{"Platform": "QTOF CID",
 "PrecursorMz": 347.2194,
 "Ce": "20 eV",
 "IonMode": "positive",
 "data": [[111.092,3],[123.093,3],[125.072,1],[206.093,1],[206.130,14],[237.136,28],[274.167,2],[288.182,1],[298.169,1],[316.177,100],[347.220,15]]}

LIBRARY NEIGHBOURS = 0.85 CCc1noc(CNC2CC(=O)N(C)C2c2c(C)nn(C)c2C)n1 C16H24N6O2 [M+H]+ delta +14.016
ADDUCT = [M+H]+
FORMULA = C17H26N6O2
FRAGMENTS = 316.177 C16H22N5O2+; 237.136 C11H17N4O2+; 206.130 C11H16N3O+; 111.092 C6H11N2+
SMILES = n1c(C)c(C2C(NCCCc3nc(C)no3)CC(=O)N2C)c(C)n1C
